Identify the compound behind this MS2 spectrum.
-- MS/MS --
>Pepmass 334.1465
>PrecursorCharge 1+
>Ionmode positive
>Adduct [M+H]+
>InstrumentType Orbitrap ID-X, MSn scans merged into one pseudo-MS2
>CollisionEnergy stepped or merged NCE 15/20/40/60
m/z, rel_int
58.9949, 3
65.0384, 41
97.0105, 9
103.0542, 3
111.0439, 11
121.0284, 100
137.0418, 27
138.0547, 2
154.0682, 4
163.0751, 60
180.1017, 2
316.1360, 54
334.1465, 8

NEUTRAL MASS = 333.1399
NEUTRAL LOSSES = H2O (water) to 316.1360
FORMULA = C18H23NO3S
SMILES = c1cc(C(=O)NCC(C)(O)Cc2ccsc2)ccc1OC(C)C
NAME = N-{2-hydroxy-2-[(thiophen-3-yl)methyl]propyl}-4-(propan-2-yloxy)benzamide
